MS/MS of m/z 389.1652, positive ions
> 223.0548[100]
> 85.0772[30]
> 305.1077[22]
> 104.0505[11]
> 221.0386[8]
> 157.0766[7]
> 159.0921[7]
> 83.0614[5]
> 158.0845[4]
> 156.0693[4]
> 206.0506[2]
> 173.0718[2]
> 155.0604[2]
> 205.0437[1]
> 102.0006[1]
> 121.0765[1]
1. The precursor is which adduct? [M+H]+
2. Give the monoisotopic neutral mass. 388.1569
3. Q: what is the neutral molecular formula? C19H24N4O3S
4. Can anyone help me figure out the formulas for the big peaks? 305.1077 C14H17N4O2S+; 157.0766 C10H9N2+; 85.0772 C4H9N2+; 83.0614 C4H7N2+
5. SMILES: CC(C)(C)C(=O)N1CCN(S(=O)(=O)c2cnc(-c3ccccc3)nc2)CC1
6. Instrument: Bruker timsTOF Pro 2
7. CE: 40 eV
8. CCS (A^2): 187.5
